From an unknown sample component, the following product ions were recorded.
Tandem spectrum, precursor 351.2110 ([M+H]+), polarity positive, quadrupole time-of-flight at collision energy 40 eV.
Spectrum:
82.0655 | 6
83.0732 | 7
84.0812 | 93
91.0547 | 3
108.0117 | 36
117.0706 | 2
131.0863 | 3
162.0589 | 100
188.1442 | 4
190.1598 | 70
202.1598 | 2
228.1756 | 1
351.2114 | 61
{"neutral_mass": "350.2028", "precursor_ion": "C19H31N2O2S+", "fragments": "190.1598 C13H20N+, 162.0589 C6H12NO2S+, 108.0117 C2H6NO2S+, 84.0812 C5H10N+, 83.0732 C5H9N+", "diagnostic_ions": "91.0547 = benzyl/tropylium; 84.0812 = tetrahydropyridinium (piperidine type)", "formula": "C19H30N2O2S", "rdbe": "6", "groups": "tertiary amine; sulfonamide; benzene ring; piperidine", "smiles": "CS(=O)(=O)N1CCC(N2CCC(CCc3ccccc3)CC2)CC1"}
